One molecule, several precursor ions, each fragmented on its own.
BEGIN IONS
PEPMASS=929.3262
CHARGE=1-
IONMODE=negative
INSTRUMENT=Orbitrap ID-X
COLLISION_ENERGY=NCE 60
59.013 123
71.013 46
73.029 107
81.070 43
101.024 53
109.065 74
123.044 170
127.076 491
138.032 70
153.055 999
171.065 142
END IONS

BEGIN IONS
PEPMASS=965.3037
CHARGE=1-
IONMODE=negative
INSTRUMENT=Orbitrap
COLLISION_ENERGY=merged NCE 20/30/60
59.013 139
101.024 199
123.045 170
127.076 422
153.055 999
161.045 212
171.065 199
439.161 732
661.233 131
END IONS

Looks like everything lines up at 930.3335 from 929.3262 as [M-H]-, 930.3343 from 965.3037 as [M+Cl]- neutral.
1. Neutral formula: C42H58O23
2. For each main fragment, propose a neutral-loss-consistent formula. from the [M+Cl]- precursor, 171.065 C8H11O4-, 161.045 C6H9O5-, 101.024 C4H5O3-, 59.013 C2H3O2-
3. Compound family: Organic oxygen compounds / Organooxygen compounds
4. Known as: Gymnoside III
5. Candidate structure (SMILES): CC(=O)OCC1OC(OC(CC(=O)OCc2ccc(OC3OC(CO)C(O)C(O)C3O)cc2)(CC(C)C)C(=O)OCc2ccc(OC3OC(CO)C(O)C(O)C3O)cc2)C(O)C(O)C1O
6. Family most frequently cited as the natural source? Orchidaceae
